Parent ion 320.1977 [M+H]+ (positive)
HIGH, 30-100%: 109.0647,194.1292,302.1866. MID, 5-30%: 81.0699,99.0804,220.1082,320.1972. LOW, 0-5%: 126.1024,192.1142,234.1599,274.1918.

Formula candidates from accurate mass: C17H25N3O3 (+2.6 ppm), C11H26N7O2P (+5.8 ppm), C10H22FN9O2 (+7.4 ppm), C22H25NO (-10.0 ppm); 17 CHNOPSFCl formulas within 10 ppm
Formula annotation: C17H25N3O3
Formula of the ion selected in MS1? C17H26N3O3+
List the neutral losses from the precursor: H2O (water) to 302.1866
Substructure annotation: amide; alcohol; piperidine
Identified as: 1-[3-(5-cyclopropyl-1,2,4-oxadiazol-3-yl)piperidine-1-carbonyl]cyclohexan-1-ol
Structure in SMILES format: O=C(N1CCCC(c2noc(C3CC3)n2)C1)C1(O)CCCCC1
Which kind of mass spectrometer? Bruker timsTOF Pro 2
Collision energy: 20 eV
CCS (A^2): 174.3
